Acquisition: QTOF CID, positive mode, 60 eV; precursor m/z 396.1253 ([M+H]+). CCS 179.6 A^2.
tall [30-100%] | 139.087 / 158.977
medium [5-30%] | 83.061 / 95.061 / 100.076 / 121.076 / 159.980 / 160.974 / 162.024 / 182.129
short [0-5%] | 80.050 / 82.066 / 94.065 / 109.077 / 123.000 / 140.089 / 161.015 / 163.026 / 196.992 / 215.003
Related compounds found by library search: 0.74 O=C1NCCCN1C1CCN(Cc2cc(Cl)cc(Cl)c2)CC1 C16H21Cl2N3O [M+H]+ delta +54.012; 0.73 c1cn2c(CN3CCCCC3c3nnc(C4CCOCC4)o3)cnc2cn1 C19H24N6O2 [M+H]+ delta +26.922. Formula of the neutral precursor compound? C19H23Cl2N3O2. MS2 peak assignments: 182.129 C9H16N3O+; 162.024 C10H7Cl+; 158.977 C7H5Cl2+; 139.087 C7H11N2O+; 121.076 C7H9N2+; 100.076 C5H10NO+; 95.061 C5H7N2+; 83.061 C4H7N2+. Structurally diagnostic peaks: 100.076 = methylene-morpholinium. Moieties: amide; benzene ring; morpholine; pyrazole; aryl chloride. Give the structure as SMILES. Cc1cnn(CC2CN(C(=O)CCCc3ccc(Cl)c(Cl)c3)CCO2)c1.
